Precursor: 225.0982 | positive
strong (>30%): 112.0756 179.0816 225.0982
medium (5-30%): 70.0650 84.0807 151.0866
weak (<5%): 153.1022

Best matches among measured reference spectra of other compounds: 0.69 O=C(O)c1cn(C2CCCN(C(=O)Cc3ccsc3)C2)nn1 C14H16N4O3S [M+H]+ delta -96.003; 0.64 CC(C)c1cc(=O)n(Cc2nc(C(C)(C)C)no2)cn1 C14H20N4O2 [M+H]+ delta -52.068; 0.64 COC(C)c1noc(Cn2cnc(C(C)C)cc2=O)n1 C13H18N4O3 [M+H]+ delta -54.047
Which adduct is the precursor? [M+H]+
Which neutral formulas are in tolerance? C9H12N4O3 (-0.1 ppm), C7H14F2N4S (+0.9 ppm), C9H20O2S2 (+2.0 ppm)
Provide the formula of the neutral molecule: C9H12N4O3
Give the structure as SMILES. O=C(O)c1cn(CC(=O)N2CCCC2)nn1
Annotated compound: 1-[2-oxo-2-(pyrrolidin-1-yl)ethyl]-1H-1,2,3-triazole-4-carboxylic acid
Instrument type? Orbitrap ID-X
Energy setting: NCE 15
